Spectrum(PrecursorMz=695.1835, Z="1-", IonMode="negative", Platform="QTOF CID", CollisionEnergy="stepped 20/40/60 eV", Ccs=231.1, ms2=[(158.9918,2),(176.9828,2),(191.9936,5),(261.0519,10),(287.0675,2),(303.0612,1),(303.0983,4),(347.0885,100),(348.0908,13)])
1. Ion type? [2M-H]-
2. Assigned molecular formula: C14H18F2N2O4S
3. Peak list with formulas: 303.0983 C13H17F2N2O2S-; 191.9936 C6H4F2NO2S-
4. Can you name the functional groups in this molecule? carboxylic acid; tertiary amine; sulfonamide; benzene ring; piperazine; aryl fluoride
5. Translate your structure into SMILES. O=C(O)CCCN1CCN(S(=O)(=O)c2cc(F)ccc2F)CC1
6. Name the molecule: 4-[4-(2,5-difluorobenzenesulfonyl)piperazin-1-yl]butanoic acid
